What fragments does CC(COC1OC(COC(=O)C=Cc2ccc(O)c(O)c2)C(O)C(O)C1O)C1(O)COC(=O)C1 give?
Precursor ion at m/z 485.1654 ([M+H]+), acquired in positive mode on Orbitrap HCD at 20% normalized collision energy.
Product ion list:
strong (>30%): 163.039 [C9H7O3+]
medium (5-30%): 325.094 [C15H17O8+] 147.044 [C9H7O2+] 181.050 [C9H9O4+]
weak (<5%): 307.083 [C15H15O7+]
